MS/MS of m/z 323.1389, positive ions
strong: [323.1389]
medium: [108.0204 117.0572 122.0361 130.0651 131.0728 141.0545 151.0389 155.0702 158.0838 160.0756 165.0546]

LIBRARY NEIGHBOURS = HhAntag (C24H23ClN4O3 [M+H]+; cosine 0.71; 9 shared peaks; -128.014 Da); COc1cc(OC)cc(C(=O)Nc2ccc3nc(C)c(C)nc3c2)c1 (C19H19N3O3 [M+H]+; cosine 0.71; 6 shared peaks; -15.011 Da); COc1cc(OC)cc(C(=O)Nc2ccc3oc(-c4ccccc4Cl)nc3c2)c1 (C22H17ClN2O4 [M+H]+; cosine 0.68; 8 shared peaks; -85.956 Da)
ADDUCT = [M+H]+
CANDIDATE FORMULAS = C19H18N2O3 (-0.4 ppm), C9H16F2N8O3 (+0.9 ppm), C11H22N4O5S (+1.7 ppm), C15H22F3O2P (+2.1 ppm), C13H24Cl2N4O (-3.4 ppm); 23 CHNOPSFCl formulas within 5 ppm
FORMULA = C19H18N2O3
GROUPS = amide, methoxy, benzene ring, pyridine
SMILES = COc1cc(OC)cc(C(=O)Nc2cccc3nc(C)ccc23)c1
INSTRUMENT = Orbitrap ID-X, MSn scans merged into one pseudo-MS2
COLLISION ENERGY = stepped or merged NCE 20/40/60
